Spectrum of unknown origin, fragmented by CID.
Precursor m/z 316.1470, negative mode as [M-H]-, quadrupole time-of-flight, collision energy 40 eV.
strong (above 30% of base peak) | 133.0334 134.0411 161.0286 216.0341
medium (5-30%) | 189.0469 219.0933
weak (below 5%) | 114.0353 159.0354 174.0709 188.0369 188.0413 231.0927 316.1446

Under [M-H]-, neutral M equals 316.1470 + 1.0073 = 317.1543 Da.
Even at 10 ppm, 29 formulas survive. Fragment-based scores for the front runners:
C17H20FN3O2 +1.0 ppm, 94%
C20H19N3O +4.6 ppm, 62%
C12H23N5O3S +6.7 ppm, 62%
C15H19F4N3 +8.7 ppm, 72%
We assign C17H20FN3O2, which fits the MS/MS peaks best (+1.0 ppm; RDBE = 9).
Breaking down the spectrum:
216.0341 C11H5FN2O2-, loss of C6H14N
189.0469 C10H6FN2O-, loss of C7H13NO
161.0286 C9H4FNO-, loss of C8H15N2O
134.0411 C8H5FN-, loss of C9H14N2O2
133.0334 C8H4FN-, loss of C9H15N2O2
The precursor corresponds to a C17H20FN3O2 species with structure CCCN1CCCN(C(=O)c2cc3c(F)cccc3[nH]2)CC1=O.
